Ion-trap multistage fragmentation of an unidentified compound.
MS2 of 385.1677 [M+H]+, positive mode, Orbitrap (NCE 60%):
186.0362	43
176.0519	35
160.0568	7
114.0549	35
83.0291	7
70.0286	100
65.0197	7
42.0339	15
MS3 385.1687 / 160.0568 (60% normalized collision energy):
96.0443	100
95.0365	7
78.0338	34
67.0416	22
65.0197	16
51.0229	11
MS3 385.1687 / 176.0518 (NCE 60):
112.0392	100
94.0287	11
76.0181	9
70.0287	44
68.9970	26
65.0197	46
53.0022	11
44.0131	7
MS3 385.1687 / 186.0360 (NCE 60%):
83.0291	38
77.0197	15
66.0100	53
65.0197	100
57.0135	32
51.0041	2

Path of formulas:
C17H23F2N4O4+, minus C10H15N3O3 gives C7H8F2NO+
C17H23F2N4O4+, minus C9H17N3O2 gives C8H6F2NO2+
Determine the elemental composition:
C17H22F2N4O4
Top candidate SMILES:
O=C(c1ccnc(OCC(F)F)c1)N1CCN(C(=O)N2CCOCC2)CC1
